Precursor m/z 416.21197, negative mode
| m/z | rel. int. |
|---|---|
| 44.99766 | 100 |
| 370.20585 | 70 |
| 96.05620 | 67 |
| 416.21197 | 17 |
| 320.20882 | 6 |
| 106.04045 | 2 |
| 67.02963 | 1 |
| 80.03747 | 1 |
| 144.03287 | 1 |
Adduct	[M+HCOO]-
Neutral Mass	371.2133
Formula	C17H27F2N5O2
Precursor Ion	C18H28F2N5O4-
Fragments	370.20585 C17H26F2N5O2-, 320.20882 C16H26N5O2-, 96.05620 C4H6N3-
Smiles	O=C(NCc1nccn1C(F)F)NCC1(N2CCOCC2)CCCCC1
Instrument	Orbitrap ID-X
Collision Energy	NCE 15/20/60 merged
